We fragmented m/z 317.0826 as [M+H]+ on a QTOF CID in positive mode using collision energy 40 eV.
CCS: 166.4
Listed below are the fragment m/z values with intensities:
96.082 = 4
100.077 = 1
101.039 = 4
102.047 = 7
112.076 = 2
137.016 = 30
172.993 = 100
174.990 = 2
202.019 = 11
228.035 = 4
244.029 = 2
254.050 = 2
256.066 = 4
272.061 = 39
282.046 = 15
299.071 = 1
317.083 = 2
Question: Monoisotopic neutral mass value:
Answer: 316.0745
Question: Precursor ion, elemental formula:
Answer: C14H19Cl2N2O2+
Question: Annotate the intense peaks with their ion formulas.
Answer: 282.046 C14H14Cl2NO+, 272.061 C13H16Cl2NO+, 256.066 C13H16Cl2N+, 202.019 C9H10Cl2N+, 172.993 C8H7Cl2+, 137.016 C8H6Cl+, 102.047 C8H6+, 96.082 C6H10N+
Question: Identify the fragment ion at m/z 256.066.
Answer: C13H16Cl2N+
Question: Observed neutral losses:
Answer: CH3NO (formamide (or NH3 + CO)) to 272.061
Question: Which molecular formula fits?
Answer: C14H18Cl2N2O2
Question: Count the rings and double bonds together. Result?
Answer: 6
Question: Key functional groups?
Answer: amide; alcohol; tertiary amine; benzene ring; piperidine; aryl chloride
Question: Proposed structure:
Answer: NC(=O)C1(O)CCCN(CCc2cccc(Cl)c2Cl)C1
